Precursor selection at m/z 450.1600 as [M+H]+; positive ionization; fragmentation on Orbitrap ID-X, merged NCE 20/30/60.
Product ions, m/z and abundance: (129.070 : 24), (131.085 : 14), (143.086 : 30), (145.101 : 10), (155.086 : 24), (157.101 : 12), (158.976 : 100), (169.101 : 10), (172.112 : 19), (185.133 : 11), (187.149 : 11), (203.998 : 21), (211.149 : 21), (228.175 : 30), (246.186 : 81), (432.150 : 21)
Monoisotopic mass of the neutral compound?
449.1524
Any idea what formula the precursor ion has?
C24H30Cl2NO3+
Assign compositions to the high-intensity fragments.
246.186 C16H24NO+; 228.175 C16H22N+; 158.976 C7H5Cl2+; 143.086 C11H11+; 129.070 C10H9+
Which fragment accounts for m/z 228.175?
C16H22N+
The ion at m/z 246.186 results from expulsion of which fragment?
C8H6Cl2O2
What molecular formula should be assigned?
C24H29Cl2NO3
What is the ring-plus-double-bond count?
10
Chemotaxonomic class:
Organoheterocyclic compounds / Tetrahydroisoquinolines
Substructures:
amide; alcohol; benzene ring; aryl chloride
Suggested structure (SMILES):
CC1c2cccc(CCC(C)(C)O)c2CC(CO)N1C(=O)Cc1c(Cl)cccc1Cl
Any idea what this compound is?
Mevidalen
